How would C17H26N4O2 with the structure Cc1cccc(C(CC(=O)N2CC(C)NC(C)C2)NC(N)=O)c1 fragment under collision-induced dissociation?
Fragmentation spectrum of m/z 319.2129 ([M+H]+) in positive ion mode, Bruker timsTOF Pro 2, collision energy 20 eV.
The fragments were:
|| Peak m/z || INTENSITY || label ||
|| 141.103 || 100 || C7H13N2O+ ||
|| 259.181 || 45 || C16H23N2O+ ||
|| 302.187 || 21 || C17H24N3O2+ ||
|| 276.208 || 11 || C16H26N3O+ ||
|| 115.124 || 7 || C6H15N2+ ||
|| 163.087 || 7 || C9H11N2O+ ||
|| 113.108 || 6 || C6H13N2+ ||
|| 319.214 || 4 || C17H27N4O2+ ||
|| 120.081 || 3 || C8H10N+ ||
|| 205.098 || 3 || C11H13N2O2+ ||
Ion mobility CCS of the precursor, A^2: 180.4
